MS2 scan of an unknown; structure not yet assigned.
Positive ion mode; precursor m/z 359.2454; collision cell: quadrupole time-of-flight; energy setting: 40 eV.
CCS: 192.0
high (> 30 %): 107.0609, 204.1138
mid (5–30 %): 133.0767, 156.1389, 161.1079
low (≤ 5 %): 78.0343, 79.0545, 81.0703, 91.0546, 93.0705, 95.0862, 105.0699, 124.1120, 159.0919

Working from [M+H]+: M = 359.2454 - 1.0073 = 358.2381 Da.
Only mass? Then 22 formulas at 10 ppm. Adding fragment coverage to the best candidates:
C20H30N4O2 +3.5 ppm, 100%
C10H28F2N10O2 +4.6 ppm, 61%
C15H31ClN8 +5.9 ppm, 73%
C13H27FN10O +7.8 ppm, 50%
The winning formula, C20H30N4O2, shows a +3.5 ppm deviation and RDBE 8.
Peak-by-peak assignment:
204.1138 C11H14N3O+, loss of C9H17NO
161.1079 C10H13N2+, loss of C10H18N2O2
156.1389 C9H18NO+, loss of C11H13N3O
133.0767 C8H9N2+, loss of C12H22N2O2
107.0609 C6H7N2+, loss of C14H24N2O2
Annotation: COCC1(C2CCC2)CN(C(=O)NC2CCN(c3ccccn3)CC2)C1, C20H30N4O2
